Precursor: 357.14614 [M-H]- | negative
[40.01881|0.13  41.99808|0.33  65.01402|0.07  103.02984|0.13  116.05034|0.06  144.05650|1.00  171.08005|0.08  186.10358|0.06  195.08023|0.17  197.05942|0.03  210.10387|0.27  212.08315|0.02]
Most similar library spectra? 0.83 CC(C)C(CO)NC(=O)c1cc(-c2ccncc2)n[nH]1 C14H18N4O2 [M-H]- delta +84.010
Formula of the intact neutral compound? C20H18N6O
Key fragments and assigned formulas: 195.08023 C12H9N3-, 144.05650 C8H6N3-, 41.99808 CNO-
Informative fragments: 41.99808 = cyanate
Which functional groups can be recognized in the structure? amide, benzene ring, pyridine, imidazole, pyrazole
What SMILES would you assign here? Cc1ncn(-c2ccc(NC(=O)c3cc(-c4ccccn4)n[nH]3)cc2)c1C
Which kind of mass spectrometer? Orbitrap ID-X
Which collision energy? NCE 60%
